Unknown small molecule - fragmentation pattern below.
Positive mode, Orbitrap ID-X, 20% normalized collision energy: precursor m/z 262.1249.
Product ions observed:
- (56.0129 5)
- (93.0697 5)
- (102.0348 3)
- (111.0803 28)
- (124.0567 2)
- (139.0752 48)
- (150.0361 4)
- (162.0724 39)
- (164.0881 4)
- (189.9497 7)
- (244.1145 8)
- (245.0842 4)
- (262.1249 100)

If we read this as [M+H]+, the neutral should be 262.1249 - 1.0073 = 261.1176 Da.
Mass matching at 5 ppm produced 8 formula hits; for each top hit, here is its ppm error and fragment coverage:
C12H17F2NO3 -0.1 ppm, 93%
C6H18F2N5O2P +3.9 ppm, 68%
C15H16FNO2 +4.3 ppm, 59%
Scoring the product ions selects C12H17F2NO3 (mass error -0.1 ppm, RDBE 4).
Explaining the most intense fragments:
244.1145 C12H16F2NO2+, loss of water (H2O)
162.0724 C7H10F2NO+, loss of C5H8O2
139.0752 C8H11O2+, loss of C4H7F2NO
111.0803 C7H11O+, loss of C5H7F2NO2
93.0697 C7H9+, loss of C5H9F2NO3
Solution: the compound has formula C12H17F2NO3 and SMILES CC1(C)OCC2CC21C(=O)N1CC(OC(F)F)C1.
Because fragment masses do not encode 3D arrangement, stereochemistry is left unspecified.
